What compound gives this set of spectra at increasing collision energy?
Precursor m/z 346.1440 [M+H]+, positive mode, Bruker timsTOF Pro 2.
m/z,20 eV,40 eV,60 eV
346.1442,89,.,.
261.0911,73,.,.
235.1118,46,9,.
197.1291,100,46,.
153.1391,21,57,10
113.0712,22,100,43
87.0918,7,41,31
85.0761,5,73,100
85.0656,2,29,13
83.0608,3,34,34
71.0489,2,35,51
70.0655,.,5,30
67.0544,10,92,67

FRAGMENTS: 261.0911 C10H17N2O4S+, 235.1118 C9H19N2O3S+, 113.0712 C5H9N2O+, 87.0918 C4H11N2+, 85.0761 C4H9N2+, 85.0656 C5H9O+, 83.0608 C4H7N2+, 71.0489 C4H7O+
FORMULA: C14H23N3O5S
SMILES: O=C(NC1CC1)C(=O)N1CCN(S(=O)(=O)CC2CCCO2)CC1
